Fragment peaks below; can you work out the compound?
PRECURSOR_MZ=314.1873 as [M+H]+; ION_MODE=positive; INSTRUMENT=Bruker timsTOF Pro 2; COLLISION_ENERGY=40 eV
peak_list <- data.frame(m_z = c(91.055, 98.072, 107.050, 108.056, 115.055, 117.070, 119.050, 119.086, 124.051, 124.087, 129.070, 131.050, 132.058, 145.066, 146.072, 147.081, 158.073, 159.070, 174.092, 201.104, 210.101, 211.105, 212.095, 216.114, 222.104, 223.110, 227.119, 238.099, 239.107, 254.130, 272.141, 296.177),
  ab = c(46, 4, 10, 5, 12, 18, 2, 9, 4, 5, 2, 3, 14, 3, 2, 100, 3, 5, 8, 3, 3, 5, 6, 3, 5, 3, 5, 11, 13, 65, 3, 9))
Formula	C18H23N3O2
Smiles	COc1cccc(C2(C(=O)Nc3nn(C(C)C)cc3C)CC2)c1
